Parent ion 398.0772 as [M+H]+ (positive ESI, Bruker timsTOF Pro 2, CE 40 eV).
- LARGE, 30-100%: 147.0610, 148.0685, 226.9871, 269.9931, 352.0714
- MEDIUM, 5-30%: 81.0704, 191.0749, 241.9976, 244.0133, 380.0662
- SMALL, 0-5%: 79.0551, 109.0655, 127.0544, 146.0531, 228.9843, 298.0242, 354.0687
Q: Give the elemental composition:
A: C18H21BrFNO3
Q: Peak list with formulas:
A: 352.0714 C17H20BrFNO+, 269.9931 C11H10BrFNO+, 244.0133 C10H12BrFN+, 226.9871 C10H9BrF+, 191.0749 C11H10FNO+, 148.0685 C10H9F+, 147.0610 C10H8F+, 81.0704 C6H9+
Q: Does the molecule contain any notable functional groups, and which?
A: carboxylic acid; amide; benzene ring; pyrrolidine; aryl fluoride; aryl bromide
Q: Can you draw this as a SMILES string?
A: O=C(C1CCC(C(=O)O)CC1)N1CCCC1c1cc(F)cc(Br)c1
Q: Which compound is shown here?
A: 4-[2-(3-bromo-5-fluorophenyl)pyrrolidine-1-carbonyl]cyclohexane-1-carboxylic acid
